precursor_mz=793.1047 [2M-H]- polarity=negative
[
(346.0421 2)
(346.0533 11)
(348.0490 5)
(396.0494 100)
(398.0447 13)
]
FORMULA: C15H18ClF2NO5S
PRECURSOR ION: C30H35Cl2F4N2O10S2-
INSTRUMENT: Bruker timsTOF Pro 2
COLLISION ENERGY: 40 eV
CCS: 246.3
